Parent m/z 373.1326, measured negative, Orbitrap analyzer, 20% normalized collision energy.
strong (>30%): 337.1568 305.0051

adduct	[M+Cl]-
formula	C20H22N2O3
fragments	337.1568 C20H21N2O3-
smiles	Cc1cccc(OCC(=O)Nc2cccc(NC(=O)C3CC3)c2C)c1
